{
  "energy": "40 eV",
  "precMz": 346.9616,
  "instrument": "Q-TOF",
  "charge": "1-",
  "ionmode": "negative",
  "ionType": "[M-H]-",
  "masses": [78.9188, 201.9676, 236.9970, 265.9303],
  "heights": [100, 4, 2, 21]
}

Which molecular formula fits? C10H10BrFN4O2S
Structure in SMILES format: CN(Cc1nnc[nH]1)S(=O)(=O)c1cc(F)ccc1Br
